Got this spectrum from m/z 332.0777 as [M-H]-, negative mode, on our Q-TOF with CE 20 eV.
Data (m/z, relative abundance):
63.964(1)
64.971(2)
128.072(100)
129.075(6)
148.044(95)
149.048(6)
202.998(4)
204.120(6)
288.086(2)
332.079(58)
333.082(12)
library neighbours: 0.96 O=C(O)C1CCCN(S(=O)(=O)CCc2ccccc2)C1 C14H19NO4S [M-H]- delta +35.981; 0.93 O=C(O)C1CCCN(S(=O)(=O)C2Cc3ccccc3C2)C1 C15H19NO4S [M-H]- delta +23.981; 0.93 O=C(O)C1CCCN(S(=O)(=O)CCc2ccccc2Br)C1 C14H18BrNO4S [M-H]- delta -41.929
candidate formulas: C14H17F2NO4S (+1.0 ppm), C10H22ClFN3O2PS (+2.1 ppm), C10H24NO5PS2 (+4.9 ppm), C14H12FN5O4 (-7.1 ppm); 73 CHNOPSFCl formulas within 10 ppm
formula: C14H17F2NO4S
precursor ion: C14H16F2NO4S-
fragments: 202.998 C8H5F2O2S-; 148.044 C5H10NO2S-; 128.072 C6H10NO2-
smiles: O=C(O)C1CCCN(S(=O)(=O)CCc2c(F)cccc2F)C1
